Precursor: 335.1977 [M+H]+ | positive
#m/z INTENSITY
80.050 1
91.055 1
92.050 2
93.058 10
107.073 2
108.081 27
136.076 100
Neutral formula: C18H26N2O4. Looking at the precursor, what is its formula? C18H27N2O4+. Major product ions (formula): 136.076 C8H10NO+; 108.081 C7H10N+; 93.058 C6H7N+. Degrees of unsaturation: 7. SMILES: Cc1cc(C)c(CC(=O)NC(C(=O)O)C2CCCCCC2)c(=O)[nH]1. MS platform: Bruker timsTOF Pro 2. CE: 60 eV. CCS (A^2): 186.1.
